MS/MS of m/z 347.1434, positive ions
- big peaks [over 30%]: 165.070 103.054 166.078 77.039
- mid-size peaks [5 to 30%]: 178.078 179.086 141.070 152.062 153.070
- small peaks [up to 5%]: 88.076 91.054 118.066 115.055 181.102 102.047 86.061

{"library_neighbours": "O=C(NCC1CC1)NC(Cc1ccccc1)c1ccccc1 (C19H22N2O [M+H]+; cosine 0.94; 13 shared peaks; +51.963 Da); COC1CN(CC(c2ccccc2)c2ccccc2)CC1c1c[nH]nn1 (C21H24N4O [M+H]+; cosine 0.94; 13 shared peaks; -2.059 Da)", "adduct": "[M+H]+", "formula": "C18H22N2O3S", "groups": "sulfonamide; benzene ring; morpholine", "smiles": "O=S(=O)(NCC(c1ccccc1)c1ccccc1)N1CCOCC1", "instrument": "Bruker timsTOF Pro 2", "collision_energy": "60 eV", "ccs": "174.8"}
